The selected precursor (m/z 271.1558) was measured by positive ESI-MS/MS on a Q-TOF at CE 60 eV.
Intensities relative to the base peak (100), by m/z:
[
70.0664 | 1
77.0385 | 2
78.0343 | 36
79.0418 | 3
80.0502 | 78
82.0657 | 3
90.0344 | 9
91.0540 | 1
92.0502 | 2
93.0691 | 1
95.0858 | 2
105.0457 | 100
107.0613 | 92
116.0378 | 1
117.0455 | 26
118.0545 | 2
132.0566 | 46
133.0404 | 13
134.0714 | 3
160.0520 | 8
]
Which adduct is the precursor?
[M+H]+
What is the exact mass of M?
270.1481
Which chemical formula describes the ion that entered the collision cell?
C15H19N4O+
Annotated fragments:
160.0520 C8H6N3O+; 132.0566 C7H6N3+; 117.0455 C7H5N2+; 107.0613 C6H7N2+; 105.0457 C6H5N2+; 90.0344 C6H4N+; 80.0502 C5H6N+; 78.0343 C5H4N+
Which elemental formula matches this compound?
C15H18N4O
In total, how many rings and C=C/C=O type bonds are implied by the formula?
9
What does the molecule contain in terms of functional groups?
urea, pyridine, pyrazole
Structure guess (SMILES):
CC1CC1C1CC1NC(=O)Nc1cnn2ccccc12
